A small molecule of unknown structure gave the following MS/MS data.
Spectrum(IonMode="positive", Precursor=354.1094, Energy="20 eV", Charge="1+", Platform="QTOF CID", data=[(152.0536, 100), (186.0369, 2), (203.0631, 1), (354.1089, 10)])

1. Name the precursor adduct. [M+H]+
2. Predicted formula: C16H17F2N3O2S
3. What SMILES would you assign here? C1CCC(NC(=O)c2ccc(OCC(F)F)nc2)(c2nccs2)C1
